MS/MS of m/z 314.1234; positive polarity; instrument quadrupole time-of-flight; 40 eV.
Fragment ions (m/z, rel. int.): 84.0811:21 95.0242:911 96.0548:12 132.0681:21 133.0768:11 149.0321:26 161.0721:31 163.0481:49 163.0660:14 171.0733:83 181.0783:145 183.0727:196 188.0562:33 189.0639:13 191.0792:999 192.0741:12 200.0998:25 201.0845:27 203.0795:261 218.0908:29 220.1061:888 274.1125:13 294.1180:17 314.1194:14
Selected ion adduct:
[M+H]+
State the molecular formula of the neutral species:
C13H14F3N5O
Give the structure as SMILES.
[nH]1ccc(C(=O)N2CCCC(c3ncc(C(F)(F)F)[nH]3)C2)n1
